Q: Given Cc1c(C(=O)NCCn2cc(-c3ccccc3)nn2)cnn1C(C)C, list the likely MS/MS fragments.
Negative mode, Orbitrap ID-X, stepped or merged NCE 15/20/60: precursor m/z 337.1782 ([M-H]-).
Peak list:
144.056,100 = C8H6N3-;
117.045,32 = C7H5N2-;
116.050,27;
337.177,15 = C18H21N6O-;
217.108,7 = C11H13N4O-;
89.039,7;
193.041,6;
41.998,4 = CNO-;
269.059,3
